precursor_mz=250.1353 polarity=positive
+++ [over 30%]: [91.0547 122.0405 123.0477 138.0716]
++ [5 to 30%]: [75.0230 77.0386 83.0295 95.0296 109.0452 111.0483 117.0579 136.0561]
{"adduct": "[M+H]+", "formula": "C13H16FN3O", "precursor_ion": "C13H17FN3O+", "diagnostic_ions": "109.0452 = fluorobenzyl, 77.0386 = phenyl", "smiles": "CC(C)c1nnc(CN(C)c2ccccc2F)o1", "instrument": "Bruker timsTOF Pro 2", "collision_energy": "60 eV", "ccs": "156.7"}
